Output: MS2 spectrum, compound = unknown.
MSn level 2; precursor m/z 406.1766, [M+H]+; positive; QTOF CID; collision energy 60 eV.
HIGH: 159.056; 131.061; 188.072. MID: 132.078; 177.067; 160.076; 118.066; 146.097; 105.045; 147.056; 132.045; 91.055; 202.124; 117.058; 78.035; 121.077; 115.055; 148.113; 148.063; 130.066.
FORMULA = C23H23N3O4
SMILES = CC(C)c1ccc(N2CCC(C(=O)OCc3cc(=O)n4ccccc4n3)C2=O)cc1
NAME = {4-oxo-4H-pyrido[1,2-a]pyrimidin-2-yl}methyl 2-oxo-1-[4-(propan-2-yl)phenyl]pyrrolidine-3-carboxylate
